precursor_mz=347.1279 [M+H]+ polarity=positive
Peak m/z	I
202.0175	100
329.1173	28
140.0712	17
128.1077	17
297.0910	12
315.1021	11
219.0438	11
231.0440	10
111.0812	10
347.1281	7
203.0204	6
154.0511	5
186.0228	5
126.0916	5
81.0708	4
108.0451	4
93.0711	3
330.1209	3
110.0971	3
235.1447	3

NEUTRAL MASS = 346.1199
CANDIDATE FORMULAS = C20H20F2OS (+1.0 ppm), C14H22N2O6S (+2.2 ppm), C17H27ClOS2 (+4.2 ppm), C20H15FN4O (-6.8 ppm); 88 CHNOPSFCl formulas within 10 ppm
FORMULA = C14H22N2O6S
SMILES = COC(=O)c1cc(S(=O)(=O)NCC2(CCO)CCOC2)cn1C
INSTRUMENT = Bruker timsTOF Pro 2
COLLISION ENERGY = 20 eV
CCS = 178.7
